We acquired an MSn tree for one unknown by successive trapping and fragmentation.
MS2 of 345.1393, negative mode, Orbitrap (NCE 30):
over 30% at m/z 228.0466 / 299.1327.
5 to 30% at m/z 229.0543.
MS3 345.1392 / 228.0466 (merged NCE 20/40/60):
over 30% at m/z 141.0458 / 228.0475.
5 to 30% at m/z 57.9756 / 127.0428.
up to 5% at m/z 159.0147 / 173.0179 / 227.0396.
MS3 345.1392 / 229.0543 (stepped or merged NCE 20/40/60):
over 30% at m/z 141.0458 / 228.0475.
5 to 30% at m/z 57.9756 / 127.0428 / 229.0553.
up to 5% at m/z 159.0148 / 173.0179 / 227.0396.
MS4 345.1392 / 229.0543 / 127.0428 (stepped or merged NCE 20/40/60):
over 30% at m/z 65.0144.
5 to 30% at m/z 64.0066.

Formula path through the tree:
C17H21N4O2S-, minus C6H12O2 gives C11H9N4S-
adduct	[M+HCOO]-
formula	C16H20N4S
smiles	CC(C)CCSc1nnc(-c2c[nH]c3ccccc23)n1C
